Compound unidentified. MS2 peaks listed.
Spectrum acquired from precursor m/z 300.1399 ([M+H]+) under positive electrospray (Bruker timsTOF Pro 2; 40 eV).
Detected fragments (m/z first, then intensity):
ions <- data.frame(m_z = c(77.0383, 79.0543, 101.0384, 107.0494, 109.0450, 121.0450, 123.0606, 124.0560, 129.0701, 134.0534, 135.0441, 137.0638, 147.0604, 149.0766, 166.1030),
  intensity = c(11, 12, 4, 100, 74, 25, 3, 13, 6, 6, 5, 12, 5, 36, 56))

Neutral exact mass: 299.1322. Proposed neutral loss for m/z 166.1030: C8H6O2. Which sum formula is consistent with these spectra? C18H18FNO2. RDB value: 10. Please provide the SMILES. O=C(Cc1ccccc1O)NCC1(c2ccc(F)cc2)CC1.
